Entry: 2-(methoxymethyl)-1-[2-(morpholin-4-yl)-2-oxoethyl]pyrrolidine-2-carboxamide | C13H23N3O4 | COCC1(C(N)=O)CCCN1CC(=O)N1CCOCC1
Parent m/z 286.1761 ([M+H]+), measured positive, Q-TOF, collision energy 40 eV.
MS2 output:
126.092:100[C7H12NO+] 114.092:96[C6H12NO+] 94.066:29[C6H8N+] 241.155:28[C12H21N2O3+] 96.081:13[C6H10N+] 98.060:10[C5H8NO+] 113.084:10[C6H11NO+] 139.087:8[C7H11N2O+] 82.065:8[C5H8N+] 209.129:7[C11H17N2O2+] 171.113:4[C8H15N2O2+] 111.068:3[C6H9NO+] 122.060:3[C7H8NO+] 100.076:3[C5H10NO+] 110.060:2[C6H8NO+] 98.097:2[C6H12N+]
Collision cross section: 165.4
